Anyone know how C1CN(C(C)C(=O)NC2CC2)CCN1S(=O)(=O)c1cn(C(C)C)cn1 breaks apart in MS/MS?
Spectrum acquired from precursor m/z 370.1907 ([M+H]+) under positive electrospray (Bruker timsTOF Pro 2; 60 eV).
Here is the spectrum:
Dominant [> 30 %]: 97.077 [C5H9N2+], 173.039, 111.092 [C6H11N2+], 113.108 [C6H13N2+], 130.992 [C3H3N2O2S+], 99.092 [C5H11N2+], 174.035. Intermediate [5–30 %]: 285.139 [C12H21N4O2S+], 84.081 [C5H10N+], 216.082, 83.061 [C4H7N2+], 84.068 [C4H8N2+], 70.066 [C4H8N+], 157.044 [C6H9N2OS+], 82.065 [C5H8N+], 243.093 [C9H15N4O2S+].
Collision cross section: 189.7
